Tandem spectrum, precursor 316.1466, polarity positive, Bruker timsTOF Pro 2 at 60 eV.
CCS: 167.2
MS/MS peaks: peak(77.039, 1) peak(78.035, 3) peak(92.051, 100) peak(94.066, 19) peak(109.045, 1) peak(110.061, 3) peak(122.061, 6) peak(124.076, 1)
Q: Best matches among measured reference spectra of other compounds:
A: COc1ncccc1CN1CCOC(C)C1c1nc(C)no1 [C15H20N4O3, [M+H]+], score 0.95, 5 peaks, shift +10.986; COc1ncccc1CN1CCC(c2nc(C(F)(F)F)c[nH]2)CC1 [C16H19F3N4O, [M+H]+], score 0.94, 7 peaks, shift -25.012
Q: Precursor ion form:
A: [M+H]+
Q: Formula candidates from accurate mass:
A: C14H19F2N3O3 (-0.4 ppm), C17H18FN3O2 (+3.2 ppm), C17H21N3OS (-3.8 ppm), C11H20F3N3O4 (-4.0 ppm), C20H17N3O (+6.9 ppm); 36 CHNOPSFCl formulas within 10 ppm
Q: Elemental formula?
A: C17H18FN3O2
Q: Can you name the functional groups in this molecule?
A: lactam; methoxy; tertiary amine; benzene ring; pyridine; piperazine; aryl fluoride
Q: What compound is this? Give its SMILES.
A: O=C1NCCN(Cc2cccnc2OC)C1c1ccccc1F
